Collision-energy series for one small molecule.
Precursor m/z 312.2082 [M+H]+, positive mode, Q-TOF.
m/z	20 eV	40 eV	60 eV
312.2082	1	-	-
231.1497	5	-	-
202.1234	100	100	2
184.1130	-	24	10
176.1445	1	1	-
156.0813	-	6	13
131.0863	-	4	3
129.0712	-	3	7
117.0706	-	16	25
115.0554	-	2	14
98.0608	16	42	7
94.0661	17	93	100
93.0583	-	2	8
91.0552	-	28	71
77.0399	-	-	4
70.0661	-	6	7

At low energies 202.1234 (C13H16NO+) dominates the spectrum; 94.0661 (C6H8N+) does so at high energies.
{"fragments": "202.1234 C13H16NO+, 184.1130 C13H14N+, 156.0813 C11H10N+, 117.0706 C9H9+, 115.0554 C9H7+, 98.0608 C5H8NO+, 94.0661 C6H8N+, 91.0552 C7H7+", "formula": "C19H25N3O", "smiles": "Cn1cccc1CNC(=O)N1CCCC1CCc1ccccc1"}
